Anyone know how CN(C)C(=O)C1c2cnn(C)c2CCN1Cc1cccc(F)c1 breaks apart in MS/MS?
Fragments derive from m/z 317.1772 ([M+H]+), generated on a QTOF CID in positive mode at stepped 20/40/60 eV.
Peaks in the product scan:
244.1261/1.00(C14H15FN3+) 109.0452/0.52(C7H6F+) 152.1190/0.09 317.1785/0.03(C17H22FN4O+) 83.0295/0.03 138.0721/0.03(C8H9FN+) 180.1138/0.03(C9H14N3O+) 217.1145/0.02(C13H14FN2+)
Ion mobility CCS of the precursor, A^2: 173.3
